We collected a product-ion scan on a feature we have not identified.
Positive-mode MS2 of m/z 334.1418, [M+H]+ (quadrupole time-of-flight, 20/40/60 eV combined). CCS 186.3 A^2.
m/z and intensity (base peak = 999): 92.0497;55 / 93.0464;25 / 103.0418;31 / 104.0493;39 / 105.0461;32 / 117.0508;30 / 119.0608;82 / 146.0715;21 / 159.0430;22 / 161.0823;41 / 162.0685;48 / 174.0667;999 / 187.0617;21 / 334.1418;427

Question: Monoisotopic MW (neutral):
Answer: 333.1338
Question: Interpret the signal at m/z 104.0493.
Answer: C7H6N+
Question: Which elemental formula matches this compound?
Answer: C17H15N7O
Question: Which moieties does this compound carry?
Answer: amide, benzene ring, pyrazole
Question: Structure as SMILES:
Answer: Cn1ncc(C(=O)Nc2ccc(-c3nnc[nH]3)cc2)c1-n1cccc1
